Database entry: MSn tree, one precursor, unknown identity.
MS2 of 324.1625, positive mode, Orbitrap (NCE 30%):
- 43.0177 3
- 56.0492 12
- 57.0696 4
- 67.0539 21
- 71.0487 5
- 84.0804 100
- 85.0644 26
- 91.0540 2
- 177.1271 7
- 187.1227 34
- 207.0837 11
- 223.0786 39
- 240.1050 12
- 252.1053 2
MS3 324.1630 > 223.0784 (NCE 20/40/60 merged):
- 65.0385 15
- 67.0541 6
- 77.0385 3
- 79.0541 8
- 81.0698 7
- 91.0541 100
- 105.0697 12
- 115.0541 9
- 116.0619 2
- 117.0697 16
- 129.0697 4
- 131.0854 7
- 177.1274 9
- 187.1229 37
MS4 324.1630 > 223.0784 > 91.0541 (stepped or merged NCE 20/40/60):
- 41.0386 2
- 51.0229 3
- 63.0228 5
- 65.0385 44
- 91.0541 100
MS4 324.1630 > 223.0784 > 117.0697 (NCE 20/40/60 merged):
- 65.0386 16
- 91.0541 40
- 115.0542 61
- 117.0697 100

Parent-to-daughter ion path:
C17H26NO3S+ -(C5H11NO)-> C12H15O2S+ -(C5H8O2S)-> C7H7+
C17H26NO3S+ -(C5H11NO)-> C12H15O2S+ -(C3H6O2S)-> C9H9+
adduct	[M+H]+
formula	C17H25NO3S
smiles	O=S(=O)(NCC1CCCO1)c1ccc(C2CCCCC2)cc1
